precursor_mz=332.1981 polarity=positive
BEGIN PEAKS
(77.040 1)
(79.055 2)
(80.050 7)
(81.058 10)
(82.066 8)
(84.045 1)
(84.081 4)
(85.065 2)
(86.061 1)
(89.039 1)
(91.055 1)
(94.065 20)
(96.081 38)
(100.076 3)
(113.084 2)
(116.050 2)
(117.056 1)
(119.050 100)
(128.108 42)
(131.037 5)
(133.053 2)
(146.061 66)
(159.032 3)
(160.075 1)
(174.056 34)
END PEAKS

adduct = [M+H]+
formula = C18H25N3O3
fragments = 174.056 C10H8NO2+; 146.061 C9H8NO+; 128.108 C7H14NO+; 96.081 C6H10N+; 94.065 C6H8N+
smiles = COc1ccc2[nH]c(C(=O)N(C)CC3CC(OC)CN3C)cc2c1
instrument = Bruker timsTOF Pro 2
collision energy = 60 eV
